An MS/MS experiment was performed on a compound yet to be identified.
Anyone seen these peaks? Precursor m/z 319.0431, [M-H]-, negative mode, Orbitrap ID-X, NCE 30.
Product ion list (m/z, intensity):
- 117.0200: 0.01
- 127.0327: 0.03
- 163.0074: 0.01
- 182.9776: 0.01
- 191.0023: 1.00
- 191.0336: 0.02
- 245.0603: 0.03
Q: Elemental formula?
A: C12H12N6OS2
Q: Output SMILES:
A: c1(C)sc(NC(=O)CSc2ncnc3nc[nH]c23)nc1C
